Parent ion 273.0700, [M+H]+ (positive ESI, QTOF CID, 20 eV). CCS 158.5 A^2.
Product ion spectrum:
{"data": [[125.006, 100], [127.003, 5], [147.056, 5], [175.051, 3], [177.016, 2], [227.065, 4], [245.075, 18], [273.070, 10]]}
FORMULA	C14H12N2O2S
SMILES	Cc1ccc(C(=O)N2CC(=O)Nc3ccccc32)s1
NAME	4-(5-methylthiophene-2-carbonyl)-1,2,3,4-tetrahydroquinoxalin-2-one
